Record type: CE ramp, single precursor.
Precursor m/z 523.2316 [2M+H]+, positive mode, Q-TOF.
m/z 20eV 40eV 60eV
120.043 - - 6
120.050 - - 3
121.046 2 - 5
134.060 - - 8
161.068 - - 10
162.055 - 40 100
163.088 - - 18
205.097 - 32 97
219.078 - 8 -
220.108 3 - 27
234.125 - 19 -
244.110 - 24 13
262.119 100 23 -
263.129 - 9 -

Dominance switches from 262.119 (C13H16N3O3+) to 162.055 (C9H8NO2+) across the collision energy range.
Q: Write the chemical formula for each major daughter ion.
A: 262.119 C13H16N3O3+, 244.110 C13H14N3O2+, 234.125 C12H16N3O2+, 220.108 C11H14N3O2+, 205.097 C11H13N2O2+, 163.088 C9H11N2O+, 162.055 C9H8NO2+
Q: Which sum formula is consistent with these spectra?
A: C13H15N3O3
Q: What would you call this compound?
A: N-[3-(3-oxopiperazine-1-carbonyl)phenyl]acetamide
Q: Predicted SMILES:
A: CC(=O)Nc1cccc(C(=O)N2CCNC(=O)C2)c1
